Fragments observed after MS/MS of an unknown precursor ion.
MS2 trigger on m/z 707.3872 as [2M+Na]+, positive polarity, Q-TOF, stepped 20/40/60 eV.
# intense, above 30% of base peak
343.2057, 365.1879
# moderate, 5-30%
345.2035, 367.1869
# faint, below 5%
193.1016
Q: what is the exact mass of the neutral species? 342.1977. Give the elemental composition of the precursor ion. C34H60N4NaO6S2+. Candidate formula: C17H30N2O3S. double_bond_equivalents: 4. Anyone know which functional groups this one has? amide; sulfonamide; pyrrolidine. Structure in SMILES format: CC(C)NS(=O)(=O)C1CCN(C(=O)C2CC2C2CCCCC2)C1.
